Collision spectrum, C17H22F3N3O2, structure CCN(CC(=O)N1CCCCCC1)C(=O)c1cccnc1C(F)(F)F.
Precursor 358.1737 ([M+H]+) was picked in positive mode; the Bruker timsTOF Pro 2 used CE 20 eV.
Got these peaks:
low (below 5%)	358.174 [C17H23F3N3O2+]
mid (5-30%)	100.113 [C6H14N+] / 174.017 [C7H3F3NO+]
high (above 30% of base peak)	231.075 [C10H10F3N2O+] / 259.069 [C11H10F3N2O2+]
CCS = 177.0
